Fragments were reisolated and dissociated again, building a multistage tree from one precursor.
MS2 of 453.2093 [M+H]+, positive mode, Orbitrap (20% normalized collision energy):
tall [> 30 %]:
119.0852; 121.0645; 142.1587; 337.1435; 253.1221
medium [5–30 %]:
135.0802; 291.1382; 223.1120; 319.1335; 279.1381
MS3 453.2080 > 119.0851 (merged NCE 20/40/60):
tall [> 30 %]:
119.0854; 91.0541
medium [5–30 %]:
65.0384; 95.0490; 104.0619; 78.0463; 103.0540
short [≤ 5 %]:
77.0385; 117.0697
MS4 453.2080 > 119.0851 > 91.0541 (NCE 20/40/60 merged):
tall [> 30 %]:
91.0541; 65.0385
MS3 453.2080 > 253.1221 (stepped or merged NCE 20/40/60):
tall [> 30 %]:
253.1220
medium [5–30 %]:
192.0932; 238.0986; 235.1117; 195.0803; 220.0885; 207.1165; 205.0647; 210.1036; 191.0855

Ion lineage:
C24H31F2O6+ -(C15H20F2O6)-> C9H11+ -(C2H4)-> C7H7+
C24H31F2O6+ -(C7H14F2O4)-> C17H17O2+
FORMULA: C24H30F2O6
CLASS: Steroids and steroid derivatives / Hydroxysteroids
NAME: Fluocinolone acetonide
SMILES: C1=CC2(C)C(=CC1=O)C(F)CC1C3CC4OC(C)(C)OC4(C(=O)CO)C3(C)CC(O)C12F
